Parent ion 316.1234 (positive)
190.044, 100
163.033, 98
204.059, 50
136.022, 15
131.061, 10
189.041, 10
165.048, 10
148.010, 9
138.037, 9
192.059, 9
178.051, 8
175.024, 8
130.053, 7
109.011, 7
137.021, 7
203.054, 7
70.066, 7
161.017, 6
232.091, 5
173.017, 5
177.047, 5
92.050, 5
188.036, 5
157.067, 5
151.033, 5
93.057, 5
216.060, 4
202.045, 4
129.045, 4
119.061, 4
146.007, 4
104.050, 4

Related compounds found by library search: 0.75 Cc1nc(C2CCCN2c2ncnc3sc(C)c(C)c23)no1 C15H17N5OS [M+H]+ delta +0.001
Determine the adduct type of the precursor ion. [M+H]+
Neutral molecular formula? C15H17N5OS
Diagnostic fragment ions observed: 70.066 = pyrrolinium (proline/pyrrolidine immonium)
Molecular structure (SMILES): Cc1noc(C2CCCN2c2ncnc3sc(C)c(C)c23)n1
Compound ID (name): 5-(1-{5,6-dimethylthieno[2,3-d]pyrimidin-4-yl}pyrrolidin-2-yl)-3-methyl-1,2,4-oxadiazole
Instrument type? Bruker timsTOF Pro 2
Which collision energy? 60 eV
Collision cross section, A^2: 171.6
